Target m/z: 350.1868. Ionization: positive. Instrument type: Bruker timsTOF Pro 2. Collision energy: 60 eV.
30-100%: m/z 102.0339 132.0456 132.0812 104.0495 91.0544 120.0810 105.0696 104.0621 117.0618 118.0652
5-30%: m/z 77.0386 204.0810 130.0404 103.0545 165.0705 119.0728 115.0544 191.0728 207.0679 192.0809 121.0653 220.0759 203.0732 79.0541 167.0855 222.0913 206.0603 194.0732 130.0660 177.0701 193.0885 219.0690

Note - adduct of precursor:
[M+H]+
Monoisotopic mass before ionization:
349.1790
Predicted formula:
C21H23N3O2
Any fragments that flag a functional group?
91.0544 = benzyl/tropylium, 77.0386 = phenyl
Contained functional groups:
amide; tertiary amine; nitrile; benzene ring; pyrrolidine
Translate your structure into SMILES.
N#Cc1cccc(OCC(=O)NCc2cccc(CN3CCCC3)c2)c1
